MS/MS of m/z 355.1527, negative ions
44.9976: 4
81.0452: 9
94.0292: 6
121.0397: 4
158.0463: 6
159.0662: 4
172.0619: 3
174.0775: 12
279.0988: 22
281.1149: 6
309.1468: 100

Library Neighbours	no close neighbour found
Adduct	[M+HCOO]-
Neutral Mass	310.1542
Formula	C16H18N6O
Fragments	309.1468 C16H17N6O-, 281.1149 C14H13N6O-, 279.0988 C14H11N6O-, 94.0292 C5H4NO-, 81.0452 C4H5N2-
Neutral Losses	CH2O2 (formic acid from the adduct) to 309.1468
Smiles	CCOc1ccc(CNc2cc(-n3ccnc3C)ncn2)cn1
Instrument	Orbitrap ID-X
Collision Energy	merged NCE 15/20/60
